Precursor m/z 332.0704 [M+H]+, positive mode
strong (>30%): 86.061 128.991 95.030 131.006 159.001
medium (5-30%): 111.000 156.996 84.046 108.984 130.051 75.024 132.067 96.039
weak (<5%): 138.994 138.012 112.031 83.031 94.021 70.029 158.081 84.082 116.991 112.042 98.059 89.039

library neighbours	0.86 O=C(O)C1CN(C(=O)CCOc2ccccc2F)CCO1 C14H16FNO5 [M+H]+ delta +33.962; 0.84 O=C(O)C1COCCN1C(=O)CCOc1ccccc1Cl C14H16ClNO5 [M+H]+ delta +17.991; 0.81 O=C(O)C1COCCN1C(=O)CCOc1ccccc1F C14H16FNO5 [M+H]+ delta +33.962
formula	C14H15ClFNO5
rdbe	7
smiles	O=C(O)C1CN(C(=O)CCOc2ccc(F)cc2Cl)CCO1
instrument	Bruker timsTOF Pro 2
collision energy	60 eV
ccs	170.2
